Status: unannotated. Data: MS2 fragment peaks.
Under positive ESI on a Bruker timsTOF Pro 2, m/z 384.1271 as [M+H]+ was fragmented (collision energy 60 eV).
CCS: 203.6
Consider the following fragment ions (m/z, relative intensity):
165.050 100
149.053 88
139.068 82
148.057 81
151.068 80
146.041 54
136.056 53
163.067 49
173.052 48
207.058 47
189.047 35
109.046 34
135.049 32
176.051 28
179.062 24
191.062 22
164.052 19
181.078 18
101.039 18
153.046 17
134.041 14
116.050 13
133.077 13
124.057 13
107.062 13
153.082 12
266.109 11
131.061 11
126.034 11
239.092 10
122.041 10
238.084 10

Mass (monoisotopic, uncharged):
383.1194
Elemental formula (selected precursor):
C19H16F2N5O2+
Single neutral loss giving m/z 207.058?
C9H8FN3
Empirical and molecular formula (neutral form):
C19H15F2N5O2
Annotated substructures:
amide, lactam, benzene ring, aryl fluoride
Structure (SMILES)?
c1(F)cc2c(cc1NC(=O)c1cn(-c3ccc(F)cc3C)nn1)CCC(=O)N2
